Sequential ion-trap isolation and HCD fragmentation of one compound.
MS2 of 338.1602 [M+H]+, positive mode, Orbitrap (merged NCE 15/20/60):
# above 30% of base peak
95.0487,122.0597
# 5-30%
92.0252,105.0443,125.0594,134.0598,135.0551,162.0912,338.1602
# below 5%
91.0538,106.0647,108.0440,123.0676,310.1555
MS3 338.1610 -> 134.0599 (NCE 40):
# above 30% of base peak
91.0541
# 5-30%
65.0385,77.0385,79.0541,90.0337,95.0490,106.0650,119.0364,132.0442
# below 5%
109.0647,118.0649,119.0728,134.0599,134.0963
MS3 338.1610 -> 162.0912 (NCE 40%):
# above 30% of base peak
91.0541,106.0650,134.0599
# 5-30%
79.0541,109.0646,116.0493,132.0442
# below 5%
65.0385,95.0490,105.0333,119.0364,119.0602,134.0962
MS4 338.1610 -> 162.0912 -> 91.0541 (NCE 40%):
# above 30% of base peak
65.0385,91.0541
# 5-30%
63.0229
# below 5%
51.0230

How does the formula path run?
C18H20N5O2+ -(C10H12N4O)-> C8H8NO+
C18H20N5O2+ -(C8H8N4O)-> C10H12NO+ -(C3H5NO)-> C7H7+
Determine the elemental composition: C18H19N5O2. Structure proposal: CCN(C(=O)c1nnn(-c2ccc(OC)cc2)n1)c1ccccc1C.
